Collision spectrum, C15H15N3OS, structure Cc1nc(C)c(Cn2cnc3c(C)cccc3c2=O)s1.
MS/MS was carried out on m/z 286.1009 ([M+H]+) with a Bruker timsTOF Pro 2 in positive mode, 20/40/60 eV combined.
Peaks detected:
| m/z | intensità | assegnazione |
| :-: | :-: | :-: |
| 68.049 | 0.04 |  |
| 85.010 | 0.13 |  |
| 116.050 | 0.05 |  |
| 126.038 | 0.57 | C6H8NS+ |
| 143.061 | 0.06 | C9H7N2+ |
| 161.071 | 0.08 | C9H9N2O+ |
| 200.118 | 0.02 |  |
| 211.086 | 0.04 |  |
| 286.101 | 1.00 | C15H16N3OS+ |
